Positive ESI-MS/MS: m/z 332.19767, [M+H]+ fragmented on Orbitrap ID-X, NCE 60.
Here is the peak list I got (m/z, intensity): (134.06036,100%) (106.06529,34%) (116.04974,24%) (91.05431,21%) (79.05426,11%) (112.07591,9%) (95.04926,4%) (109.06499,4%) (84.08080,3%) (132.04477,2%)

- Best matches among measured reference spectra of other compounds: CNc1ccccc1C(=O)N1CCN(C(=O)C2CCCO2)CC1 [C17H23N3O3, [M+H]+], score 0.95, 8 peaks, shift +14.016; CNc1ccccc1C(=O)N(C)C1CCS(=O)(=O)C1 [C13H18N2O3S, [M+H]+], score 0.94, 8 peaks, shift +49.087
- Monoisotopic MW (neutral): 331.1896
- What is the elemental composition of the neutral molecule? C18H25N3O3
- Major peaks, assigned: 134.06036 C8H8NO+, 116.04974 C8H6N+, 106.06529 C7H8N+
- Substructure-indicative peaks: 84.08080 = tetrahydropyridinium (piperidine type)
- Can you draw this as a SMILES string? CNc1ccccc1C(=O)N1CCC(C(=O)N2CCOCC2)CC1
